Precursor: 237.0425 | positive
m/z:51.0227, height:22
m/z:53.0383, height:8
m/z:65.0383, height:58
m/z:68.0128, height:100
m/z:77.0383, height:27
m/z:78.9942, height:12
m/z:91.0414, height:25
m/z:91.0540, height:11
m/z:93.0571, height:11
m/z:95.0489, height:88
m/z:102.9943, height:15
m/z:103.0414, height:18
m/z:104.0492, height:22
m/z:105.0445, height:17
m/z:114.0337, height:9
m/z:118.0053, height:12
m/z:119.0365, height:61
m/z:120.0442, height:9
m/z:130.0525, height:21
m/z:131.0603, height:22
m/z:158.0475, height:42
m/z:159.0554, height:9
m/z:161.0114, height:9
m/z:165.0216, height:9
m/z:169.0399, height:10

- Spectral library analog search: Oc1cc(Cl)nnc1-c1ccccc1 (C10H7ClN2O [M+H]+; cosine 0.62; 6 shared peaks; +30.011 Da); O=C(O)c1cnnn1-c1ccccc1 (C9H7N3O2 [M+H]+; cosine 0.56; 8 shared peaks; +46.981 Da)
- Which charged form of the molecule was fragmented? [M+H]+
- Molecular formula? C11H9ClN2O2
- Main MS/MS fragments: 169.0399 C10H5N2O+; 161.0114 C5H6ClN2O2+; 159.0554 C9H7N2O+; 158.0475 C9H6N2O+; 77.0383 C6H5+
- Motif-indicating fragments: 77.0383 = phenyl
- State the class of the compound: Organoheterocyclic compounds > Diazines > Pyridazines and derivatives
- Structural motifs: methoxy; benzene ring; aryl chloride
- What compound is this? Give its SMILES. c1cccc(-n2nc(Cl)cc(OC)c2=O)c1
- Which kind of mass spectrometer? Orbitrap ID-X
- CE: NCE 60%
